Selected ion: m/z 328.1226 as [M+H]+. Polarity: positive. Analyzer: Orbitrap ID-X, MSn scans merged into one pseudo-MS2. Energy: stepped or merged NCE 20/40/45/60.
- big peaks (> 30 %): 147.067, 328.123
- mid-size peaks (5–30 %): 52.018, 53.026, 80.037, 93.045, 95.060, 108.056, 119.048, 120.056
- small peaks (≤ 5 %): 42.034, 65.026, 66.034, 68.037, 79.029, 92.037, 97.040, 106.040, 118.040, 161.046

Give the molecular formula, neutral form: C16H17N5OS. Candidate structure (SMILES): CSc1ccc(NC(=O)CCNc2cnc3cnccn23)cc1. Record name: 3-({IMIDAZO[1,2-A]PYRAZIN-3-YL}AMINO)-N-[4-(METHYLSULFANYL)PHENYL]PROPANAMIDE.
